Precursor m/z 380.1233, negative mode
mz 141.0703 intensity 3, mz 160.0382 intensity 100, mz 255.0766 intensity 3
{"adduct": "[M+HCOO]-", "formula": "C14H17F4N3O2", "fragments": "160.0382 C7H5F3N-", "groups": "alcohol, urea, pyridine, pyrrolidine, trifluoromethyl", "smiles": "O=C(NCCc1cccc(C(F)(F)F)n1)N1CC(F)CC1CO", "instrument": "Bruker timsTOF Pro 2", "collision_energy": "40 eV", "ccs": "181.3"}
